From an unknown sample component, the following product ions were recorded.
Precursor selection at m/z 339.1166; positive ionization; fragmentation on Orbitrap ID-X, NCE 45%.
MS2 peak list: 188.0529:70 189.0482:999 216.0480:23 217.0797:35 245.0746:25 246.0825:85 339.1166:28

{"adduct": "[M+H]+", "neutral_mass": "338.1089", "fragments": "246.0825 C13H14N2OS+, 217.0797 C12H13N2S+, 189.0482 C10H9N2S+", "formula": "C19H18N2O2S", "smiles": "CC(Oc1ccccc1)C(=O)NCc1ccnc(-c2ccsc2)c1"}
